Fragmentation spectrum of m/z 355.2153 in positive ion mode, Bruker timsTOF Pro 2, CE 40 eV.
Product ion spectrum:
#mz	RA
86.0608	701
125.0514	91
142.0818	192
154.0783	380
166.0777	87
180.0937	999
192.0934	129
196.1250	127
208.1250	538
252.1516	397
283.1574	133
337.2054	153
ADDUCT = [M+H]+
NEUTRAL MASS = 354.2067
NEUTRAL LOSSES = H2O (water) to 337.2054
FORMULA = C17H27FN4O3
RDBE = 6
SMILES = CCc1ncnc(N2CC(COCC(=O)N(C)C)OC(C)(C)C2)c1F
